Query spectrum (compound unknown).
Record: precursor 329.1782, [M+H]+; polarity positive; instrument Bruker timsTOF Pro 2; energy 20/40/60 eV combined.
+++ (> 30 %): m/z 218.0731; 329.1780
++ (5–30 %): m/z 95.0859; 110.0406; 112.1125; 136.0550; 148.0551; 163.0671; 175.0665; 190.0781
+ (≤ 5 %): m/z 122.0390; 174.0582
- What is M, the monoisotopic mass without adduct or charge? 328.1699
- Parent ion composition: C18H22FN4O+
- Which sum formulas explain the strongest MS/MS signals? 218.0731 C11H9FN3O+; 175.0665 C10H8FN2+; 163.0671 C9H8FN2+; 112.1125 C7H14N+; 95.0859 C7H11+
- What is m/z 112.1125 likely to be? C7H14N+
- Anyone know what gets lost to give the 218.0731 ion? C7H13N
- What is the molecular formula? C18H21FN4O
- double_bond_equivalents: 10
- Functional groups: urea; benzene ring; pyrrolidine; pyrazole; aryl fluoride
- Propose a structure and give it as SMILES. Cc1c(NC(=O)N2CC3CCCC3C2)cnn1-c1ccc(F)cc1
